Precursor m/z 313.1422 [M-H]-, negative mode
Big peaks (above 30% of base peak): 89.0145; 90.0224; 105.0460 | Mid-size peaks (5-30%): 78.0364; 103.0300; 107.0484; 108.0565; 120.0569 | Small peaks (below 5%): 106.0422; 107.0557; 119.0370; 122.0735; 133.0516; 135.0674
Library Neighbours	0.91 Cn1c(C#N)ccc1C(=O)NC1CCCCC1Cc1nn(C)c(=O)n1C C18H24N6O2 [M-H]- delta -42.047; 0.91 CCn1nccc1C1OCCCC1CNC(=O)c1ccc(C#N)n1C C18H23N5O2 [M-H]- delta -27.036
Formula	C15H18N6O2
Fragments	135.0674 C6H7N4-; 120.0569 C6H6N3-; 108.0565 C5H6N3-; 105.0460 C6H5N2-; 103.0300 C6H3N2-; 90.0224 C5H2N2-; 89.0145 C5HN2-; 78.0364 C5H4N-
Smiles	CN(CC1OCCC1c1ncn[nH]1)C(=O)c1ccc(C#N)n1C
Instrument	Bruker timsTOF Pro 2
Collision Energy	60 eV
Ccs	173.3
